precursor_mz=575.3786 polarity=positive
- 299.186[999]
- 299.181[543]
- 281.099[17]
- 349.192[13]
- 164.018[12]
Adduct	[2M+Na]+
Formula	C15H24N4O
Instrument	Bruker timsTOF Pro 2
Collision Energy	40 eV
Ccs	251.2
